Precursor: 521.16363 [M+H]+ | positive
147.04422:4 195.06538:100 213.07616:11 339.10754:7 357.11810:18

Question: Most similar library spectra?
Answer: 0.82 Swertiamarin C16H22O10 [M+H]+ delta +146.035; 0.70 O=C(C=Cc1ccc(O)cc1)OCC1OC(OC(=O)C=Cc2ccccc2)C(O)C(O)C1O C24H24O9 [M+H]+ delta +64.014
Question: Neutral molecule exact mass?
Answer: 520.1581
Question: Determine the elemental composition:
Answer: C25H28O12
Question: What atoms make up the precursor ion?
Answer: C25H29O12+
Question: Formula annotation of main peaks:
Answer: 357.11810 C16H21O9+, 213.07616 C10H13O5+, 195.06538 C10H11O4+
Question: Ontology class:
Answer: Tannins / Hydrolyzable tannins
Question: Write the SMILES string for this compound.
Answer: COc1cc(C(=O)OCC2OC(Oc3ccccc3C=CC(=O)O)C(O)C(O)C2O)cc(OC)c1OC
Question: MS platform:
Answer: Orbitrap ID-X
Question: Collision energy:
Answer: NCE 15%
